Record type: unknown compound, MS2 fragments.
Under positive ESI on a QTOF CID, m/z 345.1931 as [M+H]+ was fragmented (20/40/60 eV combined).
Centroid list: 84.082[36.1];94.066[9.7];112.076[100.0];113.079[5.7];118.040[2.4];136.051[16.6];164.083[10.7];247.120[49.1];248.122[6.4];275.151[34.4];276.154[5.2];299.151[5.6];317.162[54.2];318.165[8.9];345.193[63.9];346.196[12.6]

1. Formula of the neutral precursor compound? C18H24N4O3
2. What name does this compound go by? 1-{4-[3-(2-ethoxypyridin-3-yl)-1,2,4-oxadiazol-5-yl]piperidin-1-yl}-2-methylpropan-1-one
3. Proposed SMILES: CCOc1ncccc1-c1noc(C2CCN(C(=O)C(C)C)CC2)n1
